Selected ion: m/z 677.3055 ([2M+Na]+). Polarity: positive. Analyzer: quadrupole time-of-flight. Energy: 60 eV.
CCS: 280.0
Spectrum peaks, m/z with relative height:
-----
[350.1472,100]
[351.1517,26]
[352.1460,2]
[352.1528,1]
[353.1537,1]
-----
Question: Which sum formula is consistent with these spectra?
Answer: C18H21N3O3
Question: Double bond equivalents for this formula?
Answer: 10
